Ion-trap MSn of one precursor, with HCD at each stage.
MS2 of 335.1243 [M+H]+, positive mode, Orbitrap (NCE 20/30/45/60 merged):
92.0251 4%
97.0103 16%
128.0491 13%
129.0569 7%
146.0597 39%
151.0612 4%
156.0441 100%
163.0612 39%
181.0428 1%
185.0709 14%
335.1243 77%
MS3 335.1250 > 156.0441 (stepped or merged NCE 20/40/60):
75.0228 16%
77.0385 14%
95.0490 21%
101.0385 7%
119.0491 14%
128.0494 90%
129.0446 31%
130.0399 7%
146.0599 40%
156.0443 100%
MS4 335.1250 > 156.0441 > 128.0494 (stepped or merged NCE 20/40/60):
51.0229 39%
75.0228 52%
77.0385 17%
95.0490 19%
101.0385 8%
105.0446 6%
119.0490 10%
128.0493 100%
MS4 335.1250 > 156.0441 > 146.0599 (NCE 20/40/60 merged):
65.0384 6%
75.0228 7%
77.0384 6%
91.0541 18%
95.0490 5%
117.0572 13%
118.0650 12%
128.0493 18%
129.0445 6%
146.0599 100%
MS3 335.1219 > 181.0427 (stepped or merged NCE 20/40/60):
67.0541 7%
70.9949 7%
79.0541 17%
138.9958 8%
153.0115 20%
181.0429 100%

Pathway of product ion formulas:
C17H15N6O2+ -(C7H9N5O)-> C10H6NO+ -(CO)-> C9H6N+
- Formula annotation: C17H14N6O2
- Deduced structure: n1nc2ccc(OC)nn2c1CNC(=O)c1ccc2ncccc2c1
